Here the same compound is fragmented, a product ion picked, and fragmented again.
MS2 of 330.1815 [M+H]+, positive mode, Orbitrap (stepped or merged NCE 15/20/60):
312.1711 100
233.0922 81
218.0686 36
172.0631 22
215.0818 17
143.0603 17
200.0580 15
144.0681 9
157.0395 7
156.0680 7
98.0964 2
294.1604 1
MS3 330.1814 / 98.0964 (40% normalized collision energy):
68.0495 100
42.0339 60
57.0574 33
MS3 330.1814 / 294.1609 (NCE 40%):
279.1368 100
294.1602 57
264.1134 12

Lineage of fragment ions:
C18H24N3O3+, minus C12H12N2O3 gives C6H12N+
C18H24N3O3+, minus H4O2 gives C18H20N3O+
1. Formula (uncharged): C18H23N3O3
2. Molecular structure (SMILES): COc1ccc(C)cc1-n1ccc(C(=O)N(C)CC(O)C2CC2)n1
